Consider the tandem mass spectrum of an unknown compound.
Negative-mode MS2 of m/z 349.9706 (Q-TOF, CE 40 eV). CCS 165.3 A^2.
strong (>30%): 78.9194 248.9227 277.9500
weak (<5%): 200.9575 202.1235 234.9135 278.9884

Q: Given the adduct [M-H]-, what is the neutral mass? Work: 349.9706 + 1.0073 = 350.9779 Da.
Elemental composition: C11H14BrNO5S, +0.8 ppm, RDBE 5.
Breaking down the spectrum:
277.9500 C8H9BrNO3S-, loss of C3H4O2
248.9227 C7H6BrO3S-, loss of C4H7NO2
78.9194 Br-, loss of C11H13NO5S; bromide
Give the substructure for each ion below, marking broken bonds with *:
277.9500 *N(C)S(=O)(=O)c1cc(Br)cc(OC)c1
248.9227 *S(=O)(=O)c1cc(Br)cc(OC)c1
Best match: COc1cc(Br)cc(S(=O)(=O)N(C)C(C)C(=O)O)c1 [C11H14BrNO5S]
Why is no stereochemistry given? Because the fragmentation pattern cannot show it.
